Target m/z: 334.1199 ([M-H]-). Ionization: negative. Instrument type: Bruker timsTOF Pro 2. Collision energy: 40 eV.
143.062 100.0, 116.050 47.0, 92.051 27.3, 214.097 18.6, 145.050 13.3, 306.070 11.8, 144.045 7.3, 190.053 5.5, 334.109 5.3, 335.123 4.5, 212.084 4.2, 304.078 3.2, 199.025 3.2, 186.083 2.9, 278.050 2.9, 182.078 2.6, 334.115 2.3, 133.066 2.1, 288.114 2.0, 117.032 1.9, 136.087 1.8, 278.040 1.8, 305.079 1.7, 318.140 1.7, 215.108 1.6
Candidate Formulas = C19H17N3O3 (+0.6 ppm), C16H18FN3O4 (-2.9 ppm), C8H20ClF2N7O3 (-3.7 ppm), C7H14F5N9O (+9.0 ppm), C16H27Cl2NS (+9.1 ppm); 61 CHNOPSFCl formulas within 10 ppm
Formula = C19H17N3O3
Precursor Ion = C19H16N3O3-
Smiles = O=C(O)CCc1ccc(NC(=O)c2ccn(-c3ccccc3)n2)cc1
Name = 3-[4-(1-phenyl-1H-pyrazole-3-amido)phenyl]propanoic acid
